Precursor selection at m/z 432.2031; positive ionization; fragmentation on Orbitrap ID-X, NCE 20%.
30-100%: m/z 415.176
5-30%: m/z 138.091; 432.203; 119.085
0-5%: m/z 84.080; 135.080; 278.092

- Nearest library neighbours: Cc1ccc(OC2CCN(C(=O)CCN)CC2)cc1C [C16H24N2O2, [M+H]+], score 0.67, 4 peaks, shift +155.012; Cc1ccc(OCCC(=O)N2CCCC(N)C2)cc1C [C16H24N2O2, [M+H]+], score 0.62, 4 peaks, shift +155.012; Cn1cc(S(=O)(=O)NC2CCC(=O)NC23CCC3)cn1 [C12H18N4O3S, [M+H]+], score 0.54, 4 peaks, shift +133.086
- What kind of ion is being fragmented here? [M+H]+
- Neutral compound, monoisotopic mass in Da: 431.1957
- What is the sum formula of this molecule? C24H25N5O3
- Fragmentation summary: 415.176 C24H23N4O3+, 138.091 C8H12NO+
- Diagnostic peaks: 84.080 = tetrahydropyridinium (piperidine type)
- Substructures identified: amide, benzene ring, piperidine, pyrazole
- Candidate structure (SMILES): C=CC(=O)N1CCCC(n2nc(-c3ccc(Oc4ccccc4)cc3)c(C(N)=O)c2N)C1
- Name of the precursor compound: Btk inhibitor 2
